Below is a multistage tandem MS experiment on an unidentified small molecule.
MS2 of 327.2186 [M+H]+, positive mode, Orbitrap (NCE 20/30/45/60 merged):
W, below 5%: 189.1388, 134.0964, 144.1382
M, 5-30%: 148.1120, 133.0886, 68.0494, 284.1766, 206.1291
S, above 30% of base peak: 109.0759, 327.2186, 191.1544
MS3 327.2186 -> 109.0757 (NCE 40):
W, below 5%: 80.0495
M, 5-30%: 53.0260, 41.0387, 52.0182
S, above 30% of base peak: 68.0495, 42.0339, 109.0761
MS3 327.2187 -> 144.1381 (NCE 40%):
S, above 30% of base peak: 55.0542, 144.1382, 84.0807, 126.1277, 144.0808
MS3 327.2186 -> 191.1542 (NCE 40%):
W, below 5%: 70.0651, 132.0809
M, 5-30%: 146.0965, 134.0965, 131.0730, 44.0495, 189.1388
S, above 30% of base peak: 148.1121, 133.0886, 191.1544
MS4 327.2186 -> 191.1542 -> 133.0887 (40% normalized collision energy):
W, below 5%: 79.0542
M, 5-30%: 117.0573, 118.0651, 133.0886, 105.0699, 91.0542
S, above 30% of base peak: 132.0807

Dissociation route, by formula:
C19H27N4O+ -(C13H18N2O)-> C6H9N2+
C19H27N4O+ -(C7H8N2O)-> C12H19N2+ -(C3H8N)-> C9H11N+
1. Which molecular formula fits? C19H26N4O
2. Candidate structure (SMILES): C1CN(C(=O)Cc2c(C)n[nH]c2C)CCN1c1cccc(C)c1C
